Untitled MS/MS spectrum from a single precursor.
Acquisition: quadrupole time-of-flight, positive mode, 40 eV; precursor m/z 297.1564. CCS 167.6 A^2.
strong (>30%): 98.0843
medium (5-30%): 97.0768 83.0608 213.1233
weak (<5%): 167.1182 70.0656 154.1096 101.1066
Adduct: [M+H]+
Precursor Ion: C13H21N4O4+
Fragments: 98.0843 C5H10N2+; 97.0768 C5H9N2+; 83.0608 C4H7N2+
Formula: C13H20N4O4
Rdbe: 6
Groups: carboxylic acid, tertiary amine, piperazine
Smiles: O1CCC(C(=O)O)(N2CCN(Cc3noc(C)n3)CC2)C1
Name: 3-{4-[(5-methyl-1,2,4-oxadiazol-3-yl)methyl]piperazin-1-yl}oxolane-3-carboxylic acid
